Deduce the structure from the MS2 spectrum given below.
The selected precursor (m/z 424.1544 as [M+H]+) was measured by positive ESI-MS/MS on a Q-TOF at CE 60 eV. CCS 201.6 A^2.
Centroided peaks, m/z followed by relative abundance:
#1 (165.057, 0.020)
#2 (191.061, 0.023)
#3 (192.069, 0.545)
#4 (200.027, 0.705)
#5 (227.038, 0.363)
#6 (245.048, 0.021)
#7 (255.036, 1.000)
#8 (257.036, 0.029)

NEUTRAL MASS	423.1462
PRECURSOR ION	C22H23ClN5O2+
FRAGMENTS	227.038 C13H8ClN2+, 192.069 C13H8N2+
FORMULA	C22H22ClN5O2
RDBE	14
GROUPS	amide; urea; benzene ring; piperidine; imidazole; aryl chloride
SMILES	O=C(c1ccc2ncn(-c3ccc(Cl)cc3)c2c1)N1CCCC(N2CCNC2=O)C1
NAME	1-{1-[1-(4-chlorophenyl)-1H-1,3-benzodiazole-6-carbonyl]piperidin-3-yl}imidazolidin-2-one
